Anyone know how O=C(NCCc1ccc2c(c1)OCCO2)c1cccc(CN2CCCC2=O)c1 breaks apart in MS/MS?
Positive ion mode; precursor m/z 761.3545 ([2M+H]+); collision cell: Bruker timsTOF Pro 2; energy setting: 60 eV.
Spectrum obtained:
381.182:8 202.087:100 163.077:17 163.072:3 119.049:5
